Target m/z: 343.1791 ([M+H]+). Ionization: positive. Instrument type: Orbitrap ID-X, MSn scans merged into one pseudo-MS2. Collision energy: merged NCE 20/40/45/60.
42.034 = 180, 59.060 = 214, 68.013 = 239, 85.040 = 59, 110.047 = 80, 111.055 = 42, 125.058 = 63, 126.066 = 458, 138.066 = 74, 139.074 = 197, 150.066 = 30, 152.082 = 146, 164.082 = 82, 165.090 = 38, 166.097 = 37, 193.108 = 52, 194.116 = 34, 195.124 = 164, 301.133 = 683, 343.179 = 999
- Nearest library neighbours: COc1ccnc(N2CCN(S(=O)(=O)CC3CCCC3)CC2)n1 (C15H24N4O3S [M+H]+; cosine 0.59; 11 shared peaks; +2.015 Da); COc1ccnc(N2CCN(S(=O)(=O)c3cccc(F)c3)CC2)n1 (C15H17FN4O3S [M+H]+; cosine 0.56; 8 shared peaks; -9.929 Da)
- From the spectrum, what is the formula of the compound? C15H26N4O3S
- Major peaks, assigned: 301.133 C12H21N4O3S+; 195.124 C9H15N4O+; 152.082 C7H10N3O+; 139.074 C6H9N3O+; 42.034 C2H4N+
- Groups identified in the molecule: sulfonamide, piperazine, pyrimidine
- Structure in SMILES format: CCCOc1cc(N2CCN(S(=O)(=O)CCC)CC2)nc(C)n1
